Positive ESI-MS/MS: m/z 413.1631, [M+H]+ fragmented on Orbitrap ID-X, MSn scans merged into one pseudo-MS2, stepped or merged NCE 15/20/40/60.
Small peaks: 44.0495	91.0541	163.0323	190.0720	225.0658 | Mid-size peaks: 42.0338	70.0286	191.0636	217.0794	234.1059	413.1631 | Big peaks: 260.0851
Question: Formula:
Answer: C21H24N4O3S
Question: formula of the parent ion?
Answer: C21H25N4O3S+
Question: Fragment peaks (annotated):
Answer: 260.0851 C13H14N3OS+; 217.0794 C12H13N2S+; 191.0636 C10H11N2S+
Question: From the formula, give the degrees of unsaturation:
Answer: 12
Question: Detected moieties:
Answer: methoxy, urea, benzene ring, thiophene, pyrazole
Question: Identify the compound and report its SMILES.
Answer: COc1cccc(NC(=O)NCCn2nc(-c3ccsc3)cc2C2CC2)c1OC
